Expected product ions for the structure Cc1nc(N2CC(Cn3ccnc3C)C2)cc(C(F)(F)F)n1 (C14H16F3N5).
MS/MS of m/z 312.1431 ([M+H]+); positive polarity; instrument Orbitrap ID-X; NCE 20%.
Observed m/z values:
    Mz 312.143 Int 100
    Mz 230.090 Int 3
    Mz 225.069 Int 5
    Mz 123.091 Int 3
    Mz 122.059 Int 13
    Mz 119.049 Int 4
    Mz 88.075 Int 6
